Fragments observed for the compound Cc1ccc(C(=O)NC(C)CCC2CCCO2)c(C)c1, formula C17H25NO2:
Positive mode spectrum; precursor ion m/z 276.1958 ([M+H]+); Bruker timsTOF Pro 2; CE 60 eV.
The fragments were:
105.0705 / 1.00
77.0393 / 0.45
79.0551 / 0.44
103.0548 / 0.40
133.0650 / 0.16
91.0551 / 0.05
